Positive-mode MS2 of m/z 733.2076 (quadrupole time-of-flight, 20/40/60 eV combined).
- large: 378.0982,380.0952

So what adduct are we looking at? [2M+Na]+
Formula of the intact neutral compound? C19H18ClN3O2
Precursor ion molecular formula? C38H36Cl2N6NaO4+
Determine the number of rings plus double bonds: 12
